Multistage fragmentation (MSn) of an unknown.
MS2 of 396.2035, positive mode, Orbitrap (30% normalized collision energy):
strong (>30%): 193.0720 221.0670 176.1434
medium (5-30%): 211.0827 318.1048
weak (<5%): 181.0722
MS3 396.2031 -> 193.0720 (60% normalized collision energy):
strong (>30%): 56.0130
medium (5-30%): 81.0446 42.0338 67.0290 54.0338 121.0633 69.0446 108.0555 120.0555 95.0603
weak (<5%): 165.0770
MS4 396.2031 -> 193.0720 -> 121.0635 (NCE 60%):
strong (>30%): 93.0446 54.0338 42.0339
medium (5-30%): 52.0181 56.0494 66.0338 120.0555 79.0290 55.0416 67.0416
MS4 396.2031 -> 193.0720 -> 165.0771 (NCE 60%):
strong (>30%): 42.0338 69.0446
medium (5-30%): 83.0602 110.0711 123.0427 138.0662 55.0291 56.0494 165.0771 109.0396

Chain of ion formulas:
C21H26N5O3+ -(C13H17NO)-> C8H9N4O2+ -(CO)-> C7H9N4O+
1. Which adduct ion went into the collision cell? [M+H]+
2. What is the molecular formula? C21H25N5O3
3. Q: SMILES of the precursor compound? Cn1cnc2c1c(=O)n(CC(=O)N1CCCCC1Cc1ccccc1)c(=O)n2C
